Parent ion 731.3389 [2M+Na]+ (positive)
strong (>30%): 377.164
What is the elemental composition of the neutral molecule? C21H23FN2O2
Assigned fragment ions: 377.164 C21H23FN2NaO2+
MS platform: Bruker timsTOF Pro 2
Collision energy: 20/40/60 eV combined
CCS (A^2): 277.8
